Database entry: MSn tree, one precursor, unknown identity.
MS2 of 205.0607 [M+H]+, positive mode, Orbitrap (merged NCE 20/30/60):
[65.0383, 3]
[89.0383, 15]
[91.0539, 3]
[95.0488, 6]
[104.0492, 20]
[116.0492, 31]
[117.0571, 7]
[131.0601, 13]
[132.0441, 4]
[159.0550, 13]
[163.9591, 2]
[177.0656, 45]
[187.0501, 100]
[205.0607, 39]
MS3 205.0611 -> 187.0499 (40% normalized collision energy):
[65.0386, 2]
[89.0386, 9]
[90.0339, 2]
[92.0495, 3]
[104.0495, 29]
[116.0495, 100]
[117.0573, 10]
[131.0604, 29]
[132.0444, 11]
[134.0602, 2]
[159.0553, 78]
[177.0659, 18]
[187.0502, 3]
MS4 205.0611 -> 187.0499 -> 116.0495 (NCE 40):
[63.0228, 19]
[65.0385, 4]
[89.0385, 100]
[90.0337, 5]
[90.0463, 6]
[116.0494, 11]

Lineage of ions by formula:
C10H9N2O3+ -(H2O)-> C10H7N2O2+
Question: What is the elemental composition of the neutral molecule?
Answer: C10H8N2O3
Question: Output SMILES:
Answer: O=C(O)c1cccc(-n2cc[nH]c2=O)c1
